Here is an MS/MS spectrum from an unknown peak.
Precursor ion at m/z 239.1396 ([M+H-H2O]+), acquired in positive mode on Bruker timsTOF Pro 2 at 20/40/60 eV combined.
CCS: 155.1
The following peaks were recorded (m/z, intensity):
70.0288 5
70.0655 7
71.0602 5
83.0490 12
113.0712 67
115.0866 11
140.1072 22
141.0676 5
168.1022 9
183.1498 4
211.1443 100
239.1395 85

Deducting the [M+H-H2O]+ adduct from the precursor gives 239.1396 + 17.0033 = 256.1429 Da.
Considering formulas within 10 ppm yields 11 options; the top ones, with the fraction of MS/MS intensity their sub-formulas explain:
C9H21FN2O5 -2.2 ppm, 12%
C12H20N2O4 +2.3 ppm, 98%
C7H21ClN6O2 +5.6 ppm, 50%
C10H17FN6O -7.4 ppm, 5%
Peak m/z 183.1498 is consistent with C10H19N2O+, a subformula of C12H20N2O4 but not of C7H21ClN6O2.
Fragment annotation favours C12H20N2O4, with a +2.3 ppm error and RDBE of 4.
Explaining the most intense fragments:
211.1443 C11H19N2O2+, loss of carbon monoxide (CO)
168.1022 C9H14NO2+, loss of C3H5NO
140.1072 C8H14NO+, loss of C4H5NO2
115.0866 C5H11N2O+, loss of C7H8O2
113.0712 C5H9N2O+, loss of C7H10O2
83.0490 C5H7O+, loss of C7H12N2O2
71.0602 C3H7N2+, loss of C9H12O3
70.0655 C4H8N+, loss of C8H11NO3
70.0288 C3H4NO+, loss of C9H15NO2
The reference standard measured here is 3,3-dimethyl-5-(2-methyl-3-oxopiperazin-1-yl)-5-oxopentanoic acid, C12H20N2O4, CC1C(=O)NCCN1C(=O)CC(C)(C)CC(=O)O.
